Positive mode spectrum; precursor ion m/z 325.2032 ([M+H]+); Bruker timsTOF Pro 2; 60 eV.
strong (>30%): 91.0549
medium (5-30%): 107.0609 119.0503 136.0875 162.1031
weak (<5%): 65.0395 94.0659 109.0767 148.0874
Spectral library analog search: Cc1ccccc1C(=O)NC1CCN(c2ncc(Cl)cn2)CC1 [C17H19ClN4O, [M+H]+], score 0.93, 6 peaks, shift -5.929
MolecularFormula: C19H24N4O
Structural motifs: amide, benzene ring, piperidine, pyrimidine
Proposed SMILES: Cc1cc(C)nc(N2CCC(NC(=O)c3ccccc3C)CC2)n1
